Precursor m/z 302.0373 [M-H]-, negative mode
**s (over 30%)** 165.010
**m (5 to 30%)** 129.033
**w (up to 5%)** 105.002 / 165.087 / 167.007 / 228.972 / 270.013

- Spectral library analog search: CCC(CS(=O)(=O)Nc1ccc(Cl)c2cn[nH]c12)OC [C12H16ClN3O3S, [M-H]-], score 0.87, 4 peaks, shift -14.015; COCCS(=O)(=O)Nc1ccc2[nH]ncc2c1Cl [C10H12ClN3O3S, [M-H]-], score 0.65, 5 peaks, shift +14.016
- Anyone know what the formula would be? C11H14ClN3O3S
- DBE: 6
- Which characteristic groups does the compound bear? methoxy; aniline nitrogen; sulfonamide; benzene ring; pyrazole; aryl chloride
- Can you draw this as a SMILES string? COC(C)CS(=O)(=O)Nc1cc(Cl)cc2cn[nH]c12
- What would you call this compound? N-(5-chloro-1H-indazol-7-yl)-2-methoxypropane-1-sulfonamide
- Which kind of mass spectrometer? Bruker timsTOF Pro 2
- Which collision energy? 40 eV
- Collision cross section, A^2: 161.9
